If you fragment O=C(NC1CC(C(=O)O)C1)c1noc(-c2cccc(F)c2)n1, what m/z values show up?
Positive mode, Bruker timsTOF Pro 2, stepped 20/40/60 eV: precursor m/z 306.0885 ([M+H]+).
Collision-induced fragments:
71.0503 | 62
95.0297 | 220
99.0442 | 87
123.0248 | 1000
288.0770 | 571
CCS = 258.0
